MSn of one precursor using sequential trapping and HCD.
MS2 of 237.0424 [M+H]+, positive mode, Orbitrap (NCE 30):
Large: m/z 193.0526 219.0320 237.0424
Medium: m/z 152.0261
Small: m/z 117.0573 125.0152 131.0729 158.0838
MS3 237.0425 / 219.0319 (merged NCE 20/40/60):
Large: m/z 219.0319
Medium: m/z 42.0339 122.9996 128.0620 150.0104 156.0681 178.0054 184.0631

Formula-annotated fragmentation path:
C11H10ClN2O2+, minus H2O gives C11H8ClN2O+
Formula: C11H9ClN2O2
Smiles: Cn1cc(C(=O)O)c(-c2ccccc2Cl)n1
